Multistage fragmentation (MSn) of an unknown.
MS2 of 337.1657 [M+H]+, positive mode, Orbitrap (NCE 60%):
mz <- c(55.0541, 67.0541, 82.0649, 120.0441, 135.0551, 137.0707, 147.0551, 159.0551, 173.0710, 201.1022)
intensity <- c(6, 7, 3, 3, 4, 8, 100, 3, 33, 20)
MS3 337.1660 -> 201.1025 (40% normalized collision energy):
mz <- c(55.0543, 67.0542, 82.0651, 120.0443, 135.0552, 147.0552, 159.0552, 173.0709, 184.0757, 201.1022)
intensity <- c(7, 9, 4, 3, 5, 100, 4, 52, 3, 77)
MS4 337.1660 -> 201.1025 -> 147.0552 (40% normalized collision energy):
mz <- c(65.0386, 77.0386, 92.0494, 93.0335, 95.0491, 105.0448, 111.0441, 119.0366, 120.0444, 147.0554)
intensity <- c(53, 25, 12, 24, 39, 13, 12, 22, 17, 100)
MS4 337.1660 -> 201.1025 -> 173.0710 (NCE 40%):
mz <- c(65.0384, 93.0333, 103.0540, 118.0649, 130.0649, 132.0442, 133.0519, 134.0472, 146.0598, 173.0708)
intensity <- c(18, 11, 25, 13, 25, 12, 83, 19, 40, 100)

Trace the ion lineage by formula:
C19H21N4O2+ -(C7H8N2O)-> C12H13N2O+ -(C4H6)-> C8H7N2O+
C19H21N4O2+ -(C7H8N2O)-> C12H13N2O+ -(C2H4)-> C10H9N2O+
Predicted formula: C19H20N4O2
Deduced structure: c1ccc2oc(N3CCC(COc4ccc(C5CC5)nn4)C3)nc2c1
